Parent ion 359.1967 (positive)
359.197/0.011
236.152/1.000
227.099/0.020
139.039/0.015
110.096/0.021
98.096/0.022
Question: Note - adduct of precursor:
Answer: [M+H]+
Question: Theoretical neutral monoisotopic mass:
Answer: 358.1893
Question: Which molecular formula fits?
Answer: C20H26N2O4
Question: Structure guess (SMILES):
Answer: COc1ccccc1OCc1ccc(C(=O)NCC2CCCN(C)C2)o1
Question: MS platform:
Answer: Orbitrap ID-X
Question: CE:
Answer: NCE 30%
